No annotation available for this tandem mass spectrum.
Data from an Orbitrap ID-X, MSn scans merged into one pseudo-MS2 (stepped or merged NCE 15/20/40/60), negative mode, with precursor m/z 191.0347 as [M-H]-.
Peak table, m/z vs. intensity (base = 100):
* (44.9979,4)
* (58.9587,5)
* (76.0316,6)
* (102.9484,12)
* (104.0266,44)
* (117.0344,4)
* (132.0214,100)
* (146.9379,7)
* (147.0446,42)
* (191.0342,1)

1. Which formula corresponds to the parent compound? C10H8O4
2. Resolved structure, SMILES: COc1cccc2cc(C(=O)O)oc12
